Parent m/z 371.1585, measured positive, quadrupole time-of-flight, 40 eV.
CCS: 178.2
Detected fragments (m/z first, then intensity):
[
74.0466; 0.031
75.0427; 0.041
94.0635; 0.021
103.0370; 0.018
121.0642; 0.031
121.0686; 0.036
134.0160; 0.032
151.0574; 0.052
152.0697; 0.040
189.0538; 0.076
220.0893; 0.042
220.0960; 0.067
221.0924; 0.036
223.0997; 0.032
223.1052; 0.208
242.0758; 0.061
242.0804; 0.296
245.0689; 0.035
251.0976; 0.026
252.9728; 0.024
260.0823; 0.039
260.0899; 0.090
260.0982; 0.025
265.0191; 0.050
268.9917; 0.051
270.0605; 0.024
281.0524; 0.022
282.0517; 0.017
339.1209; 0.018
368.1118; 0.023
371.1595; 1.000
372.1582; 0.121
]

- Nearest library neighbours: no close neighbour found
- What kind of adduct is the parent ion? [M+Na]+
- Which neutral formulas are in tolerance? C18H24N2O5 (+2.2 ppm), C16H21FN6O2 (-4.9 ppm), C18H27ClF2O2 (+7.2 ppm); 54 CHNOPSFCl formulas within 10 ppm
- Which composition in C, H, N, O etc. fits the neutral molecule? C18H24N2O5
- Which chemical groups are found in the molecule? carboxylic acid; amide; methoxy; benzene ring; piperidine
- Candidate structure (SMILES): c1cccc(CC(=O)N(C)CC(=O)N2CCC(C(=O)O)CC2)c1OC
- Which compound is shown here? 1-{2-[2-(2-methoxyphenyl)-N-methylacetamido]acetyl}piperidine-4-carboxylic acid
